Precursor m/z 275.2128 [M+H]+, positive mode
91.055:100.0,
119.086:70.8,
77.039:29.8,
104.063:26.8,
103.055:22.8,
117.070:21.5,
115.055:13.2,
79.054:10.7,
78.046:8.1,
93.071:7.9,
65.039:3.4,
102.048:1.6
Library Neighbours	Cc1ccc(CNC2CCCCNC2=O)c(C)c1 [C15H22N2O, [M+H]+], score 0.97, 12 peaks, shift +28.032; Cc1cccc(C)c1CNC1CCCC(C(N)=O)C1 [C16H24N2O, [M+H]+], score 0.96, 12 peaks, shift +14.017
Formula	C17H26N2O
Fragments	119.086 C9H11+; 104.063 C8H8+; 103.055 C8H7+; 91.055 C7H7+; 77.039 C6H5+
Diagnostic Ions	91.055 = benzyl/tropylium; 77.039 = phenyl
Smiles	Cc1cccc(CNCC2CCC(C(N)=O)CC2)c1C
Instrument	Bruker timsTOF Pro 2
Collision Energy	60 eV
Ccs	176.9
